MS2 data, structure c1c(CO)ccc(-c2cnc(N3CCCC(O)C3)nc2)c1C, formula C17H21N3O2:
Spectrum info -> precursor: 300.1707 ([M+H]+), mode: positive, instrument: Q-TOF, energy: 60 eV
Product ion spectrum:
major [> 30 %]:
115.055, 117.070, 127.055, 128.062, 129.070, 154.067, 168.069, 169.077, 181.077, 235.111, 240.114, 254.130
